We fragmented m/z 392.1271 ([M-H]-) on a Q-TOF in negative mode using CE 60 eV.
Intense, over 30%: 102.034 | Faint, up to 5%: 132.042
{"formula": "C21H19N3O5", "groups": "carboxylic acid; amide; benzene ring; morpholine", "smiles": "O=C(O)C1CN(C(=O)c2nn(Cc3ccccc3)c(=O)c3ccccc23)CCO1"}
